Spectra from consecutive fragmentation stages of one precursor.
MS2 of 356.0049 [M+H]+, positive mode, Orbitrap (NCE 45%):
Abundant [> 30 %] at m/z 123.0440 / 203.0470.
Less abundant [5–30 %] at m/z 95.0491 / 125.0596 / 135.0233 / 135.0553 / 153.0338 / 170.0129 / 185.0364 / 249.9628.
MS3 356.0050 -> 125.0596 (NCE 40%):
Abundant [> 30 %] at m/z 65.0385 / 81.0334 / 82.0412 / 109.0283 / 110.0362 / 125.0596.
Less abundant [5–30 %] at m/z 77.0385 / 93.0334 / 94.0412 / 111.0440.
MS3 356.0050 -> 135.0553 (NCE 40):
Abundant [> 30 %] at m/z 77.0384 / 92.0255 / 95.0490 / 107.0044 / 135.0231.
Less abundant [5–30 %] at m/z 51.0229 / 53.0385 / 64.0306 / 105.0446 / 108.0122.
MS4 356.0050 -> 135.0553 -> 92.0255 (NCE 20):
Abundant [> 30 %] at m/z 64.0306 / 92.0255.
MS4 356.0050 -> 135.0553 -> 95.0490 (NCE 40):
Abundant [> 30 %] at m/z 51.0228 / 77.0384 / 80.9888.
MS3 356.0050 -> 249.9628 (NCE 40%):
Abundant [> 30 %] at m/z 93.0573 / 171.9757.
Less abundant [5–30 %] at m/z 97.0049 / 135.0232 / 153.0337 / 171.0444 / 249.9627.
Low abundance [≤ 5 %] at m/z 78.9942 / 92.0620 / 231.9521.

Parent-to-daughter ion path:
C14H16BrNO3P+ -(C7H7BrNOP)-> C7H9O2+
C14H16BrNO3P+ -(C7H6O)-> C7H10BrNO2P+
Formula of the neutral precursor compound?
C14H15BrNO3P
Give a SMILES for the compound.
c1cc(OC)ccc1OP(C)(=O)Nc1cccc(Br)c1
